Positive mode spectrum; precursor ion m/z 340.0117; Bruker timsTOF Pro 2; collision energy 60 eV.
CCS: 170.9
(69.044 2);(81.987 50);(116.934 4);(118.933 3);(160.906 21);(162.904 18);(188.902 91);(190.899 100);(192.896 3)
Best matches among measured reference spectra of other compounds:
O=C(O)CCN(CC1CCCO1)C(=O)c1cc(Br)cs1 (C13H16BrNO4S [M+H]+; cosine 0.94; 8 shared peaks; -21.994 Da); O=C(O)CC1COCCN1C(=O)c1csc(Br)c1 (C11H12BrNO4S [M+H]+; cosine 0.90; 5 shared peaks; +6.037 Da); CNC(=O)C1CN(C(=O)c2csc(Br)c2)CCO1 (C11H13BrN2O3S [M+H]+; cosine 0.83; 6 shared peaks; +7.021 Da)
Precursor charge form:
[M+H]+
Elemental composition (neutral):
C13H14BrN3OS
Major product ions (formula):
188.902 C5H2BrOS+; 160.906 C4H2BrS+; 81.987 C4H2S+
Candidate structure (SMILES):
c1cn(C2CCCN(C(=O)c3csc(Br)c3)C2)cn1
